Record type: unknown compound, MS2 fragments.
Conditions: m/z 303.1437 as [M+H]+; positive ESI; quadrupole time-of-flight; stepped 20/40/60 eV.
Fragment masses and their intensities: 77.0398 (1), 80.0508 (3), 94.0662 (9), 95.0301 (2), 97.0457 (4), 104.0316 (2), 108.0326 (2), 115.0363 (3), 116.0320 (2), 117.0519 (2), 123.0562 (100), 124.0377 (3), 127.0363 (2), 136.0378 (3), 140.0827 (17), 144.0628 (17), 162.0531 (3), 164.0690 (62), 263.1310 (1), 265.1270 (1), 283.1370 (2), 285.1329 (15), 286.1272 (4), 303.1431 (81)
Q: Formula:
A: C13H17F3N4O
Q: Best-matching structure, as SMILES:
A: CCc1cc(C(=O)NCC23CNCC2(C(F)(F)F)C3)n[nH]1
